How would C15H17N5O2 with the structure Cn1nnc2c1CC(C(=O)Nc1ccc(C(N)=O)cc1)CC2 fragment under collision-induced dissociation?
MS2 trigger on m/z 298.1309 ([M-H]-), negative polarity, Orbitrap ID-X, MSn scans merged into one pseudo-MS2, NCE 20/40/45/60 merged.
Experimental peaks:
#1 41.998/5.4
#2 90.035/2.8
#3 92.051/79.9
#4 117.046/61.5
#5 135.056/35.4
#6 298.131/100.0
